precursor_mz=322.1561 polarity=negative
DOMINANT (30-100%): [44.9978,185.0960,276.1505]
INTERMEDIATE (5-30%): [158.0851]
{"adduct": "[M+HCOO]-", "neutral_mass": "277.1579", "candidate_formulas": "C18H19N3 (0.0 ppm), C10H20F5N3 (+0.6 ppm), C10H23N5O2S (+2.3 ppm), C15H20FN3O (-4.1 ppm); 5 CHNOPSFCl formulas within 5 ppm", "formula": "C18H19N3", "smiles": "Cc1nc(-c2cccc(NCc3ccccc3)c2)[nH]c1C", "instrument": "Orbitrap ID-X", "collision_energy": "NCE 15/20/60 merged"}
